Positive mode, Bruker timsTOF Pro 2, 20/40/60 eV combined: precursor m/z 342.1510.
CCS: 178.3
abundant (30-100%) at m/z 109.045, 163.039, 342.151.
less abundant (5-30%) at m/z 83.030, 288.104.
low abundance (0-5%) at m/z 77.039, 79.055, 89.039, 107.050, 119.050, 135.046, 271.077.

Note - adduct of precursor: [M+H]+
What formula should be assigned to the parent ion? C20H21FNO3+
Formula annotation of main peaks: 288.104 C16H15FNO3+; 163.039 C9H7O3+; 109.045 C7H6F+
What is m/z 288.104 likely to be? C16H15FNO3+
Anything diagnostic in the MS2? 109.045 = fluorobenzyl
Neutral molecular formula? C20H20FNO3
DBE: 11
What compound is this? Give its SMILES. O=C(O)Cc1cccc(C(=O)N(Cc2ccccc2F)C2CCC2)c1
